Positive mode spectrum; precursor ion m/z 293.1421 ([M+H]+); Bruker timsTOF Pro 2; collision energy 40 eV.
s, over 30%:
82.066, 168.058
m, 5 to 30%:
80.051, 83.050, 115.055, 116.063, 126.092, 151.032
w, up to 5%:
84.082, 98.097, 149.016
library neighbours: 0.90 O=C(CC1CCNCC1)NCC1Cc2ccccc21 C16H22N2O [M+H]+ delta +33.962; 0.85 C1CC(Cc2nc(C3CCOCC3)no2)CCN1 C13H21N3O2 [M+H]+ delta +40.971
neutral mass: 292.1342
formula: C16H21ClN2O
fragments: 168.058 C9H11ClN+; 126.092 C7H12NO+; 82.066 C5H8N+
smiles: O=C(CC1CCNCC1)NC1(c2ccc(Cl)cc2)CC1
